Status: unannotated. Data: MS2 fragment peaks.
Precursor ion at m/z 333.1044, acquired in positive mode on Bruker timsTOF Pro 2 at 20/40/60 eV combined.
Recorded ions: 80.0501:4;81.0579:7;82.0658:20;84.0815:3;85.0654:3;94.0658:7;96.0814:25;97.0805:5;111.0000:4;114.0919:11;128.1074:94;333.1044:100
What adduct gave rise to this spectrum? [M+H]+. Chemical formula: C14H21ClN2O3S. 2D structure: COC1CC(CN(C)S(=O)(=O)c2ccccc2Cl)N(C)C1.
